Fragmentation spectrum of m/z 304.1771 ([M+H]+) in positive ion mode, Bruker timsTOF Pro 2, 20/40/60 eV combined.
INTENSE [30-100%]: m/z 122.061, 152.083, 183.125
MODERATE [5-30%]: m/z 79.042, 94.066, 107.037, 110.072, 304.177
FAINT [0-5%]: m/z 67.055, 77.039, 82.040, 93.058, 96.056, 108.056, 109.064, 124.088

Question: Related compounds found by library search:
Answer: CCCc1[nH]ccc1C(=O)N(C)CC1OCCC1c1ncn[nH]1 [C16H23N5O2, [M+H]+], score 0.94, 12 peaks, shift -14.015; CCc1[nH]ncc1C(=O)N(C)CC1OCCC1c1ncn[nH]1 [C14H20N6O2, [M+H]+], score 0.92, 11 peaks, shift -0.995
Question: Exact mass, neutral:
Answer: 303.1695
Question: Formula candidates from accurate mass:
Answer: C15H21N5O2 (+1.0 ppm), C12H25ClF3N3 (+3.0 ppm), C10H22ClN9 (+3.8 ppm); 14 CHNOPSFCl formulas within 10 ppm
Question: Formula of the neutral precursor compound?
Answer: C15H21N5O2
Question: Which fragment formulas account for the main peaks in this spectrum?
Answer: 183.125 C8H15N4O+, 152.083 C7H10N3O+, 122.061 C7H8NO+, 110.072 C5H8N3+, 94.066 C6H8N+
Question: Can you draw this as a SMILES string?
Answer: CCc1[nH]ccc1C(=O)N(C)CC1OCCC1c1ncn[nH]1
